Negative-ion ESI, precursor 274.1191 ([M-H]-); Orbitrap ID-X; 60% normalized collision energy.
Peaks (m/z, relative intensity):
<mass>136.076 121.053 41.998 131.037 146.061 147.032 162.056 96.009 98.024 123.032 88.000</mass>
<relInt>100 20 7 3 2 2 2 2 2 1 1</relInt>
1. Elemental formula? C14H17N3O3
2. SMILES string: c1cc(CC)cc(NC(=O)CCc2nc(C)no2)c1O
